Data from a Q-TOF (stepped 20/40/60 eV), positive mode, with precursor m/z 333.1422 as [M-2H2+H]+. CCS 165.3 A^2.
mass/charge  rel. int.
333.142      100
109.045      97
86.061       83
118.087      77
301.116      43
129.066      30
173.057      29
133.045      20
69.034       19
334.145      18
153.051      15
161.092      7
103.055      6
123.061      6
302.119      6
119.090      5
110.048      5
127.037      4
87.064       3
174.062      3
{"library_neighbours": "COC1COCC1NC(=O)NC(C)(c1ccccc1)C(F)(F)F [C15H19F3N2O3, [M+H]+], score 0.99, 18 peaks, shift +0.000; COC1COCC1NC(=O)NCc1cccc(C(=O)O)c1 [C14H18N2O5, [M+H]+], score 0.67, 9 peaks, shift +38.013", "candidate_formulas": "C10H21FN8O4 (-2.2 ppm), C18H22F2N2O2 (+3.8 ppm), C23H25Cl (+5.2 ppm), C15H26ClF5 (+5.7 ppm), C14H29N2O3PS (+7.7 ppm); 39 CHNOPSFCl formulas within 10 ppm", "formula": "C18H22F2N2O2", "diagnostic_ions": "109.045 = fluorobenzyl", "name": "1-(2,4-difluorophenyl)-N-(2,2-dimethyl-6-oxopiperidin-3-yl)cyclobutane-1-carboxamide", "smiles": "CC1(C)NC(=O)CCC1NC(=O)C1(c2ccc(F)cc2F)CCC1"}
